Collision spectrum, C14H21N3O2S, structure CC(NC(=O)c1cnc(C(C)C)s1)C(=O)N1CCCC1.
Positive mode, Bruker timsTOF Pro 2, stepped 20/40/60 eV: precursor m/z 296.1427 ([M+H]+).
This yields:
72.082 <2.8>; 112.023 <6.3>; 113.030 <10.3>; 126.038 <3.2>; 128.017 <2.8>; 128.054 <10.5>; 140.017 <2.1>; 154.033 <4.2>; 182.052 <4.8>; 197.076 <100.0>; 225.070 <10.5>; 296.144 <16.9>
CCS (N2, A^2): 178.7
